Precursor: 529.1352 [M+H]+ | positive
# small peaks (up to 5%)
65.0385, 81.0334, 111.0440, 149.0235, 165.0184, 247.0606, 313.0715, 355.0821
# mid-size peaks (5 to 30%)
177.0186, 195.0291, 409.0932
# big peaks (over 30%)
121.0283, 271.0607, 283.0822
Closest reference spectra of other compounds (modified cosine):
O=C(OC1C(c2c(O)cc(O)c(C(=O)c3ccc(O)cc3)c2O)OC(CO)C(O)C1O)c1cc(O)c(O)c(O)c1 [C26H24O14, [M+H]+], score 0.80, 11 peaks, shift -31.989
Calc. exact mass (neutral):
528.1268
Candidate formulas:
C17H33ClO14S (-0.1 ppm), C15H20F4N10O5S (+0.8 ppm), C28H18F6N2O2 (+1.3 ppm), C26H24O12 (+2.2 ppm), C23H16N10O6 (+4.7 ppm); 306 CHNOPSFCl formulas within 5 ppm
Formula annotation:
C26H24O12
MS2 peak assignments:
409.0932 C22H17O8+; 283.0822 C13H15O7+; 271.0607 C15H11O5+; 247.0606 C13H11O5+; 195.0291 C9H7O5+; 177.0186 C9H5O4+; 121.0283 C7H5O2+; 65.0385 C5H5+
Structural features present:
ester; ketone; phenol; alcohol; benzene ring
Structure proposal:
O=C(OC1C(c2c(O)cc(O)c(C(=O)c3ccc(O)cc3)c2O)OC(CO)C(O)C1O)c1ccc(O)cc1
Identity:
3-[2-O-(4-Hydroxybenzoyl)-beta-D-glucopyranosyl]-2,4,4',6-tetrahydroxybenzophenone
MS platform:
Orbitrap ID-X
Collision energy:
NCE 15/20/60 merged
